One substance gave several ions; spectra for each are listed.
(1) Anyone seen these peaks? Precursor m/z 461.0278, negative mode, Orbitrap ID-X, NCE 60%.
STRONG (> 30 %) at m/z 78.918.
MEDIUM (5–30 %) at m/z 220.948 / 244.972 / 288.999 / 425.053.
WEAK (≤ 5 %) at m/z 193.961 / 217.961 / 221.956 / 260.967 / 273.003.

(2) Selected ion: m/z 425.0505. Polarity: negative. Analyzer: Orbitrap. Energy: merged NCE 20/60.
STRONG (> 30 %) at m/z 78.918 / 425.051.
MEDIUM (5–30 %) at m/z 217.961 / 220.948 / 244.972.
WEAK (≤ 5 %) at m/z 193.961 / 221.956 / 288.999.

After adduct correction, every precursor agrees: 426.0584 from 461.0278 as [M+Cl]-; 426.0578 from 425.0505 as [M-H]-.
Formula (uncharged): C21H19BrN2O3. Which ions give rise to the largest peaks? from the [M+Cl]- precursor, 288.999 C13H10BrN2O-; 273.003 C13H10BrN2-; 244.972 C11H6BrN2-; 217.961 C10H5BrN-; 78.918 Br-. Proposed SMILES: O=C(c1c[nH]c2ccc(Br)cc12)C1CCCN1C(=O)OCc1ccccc1.
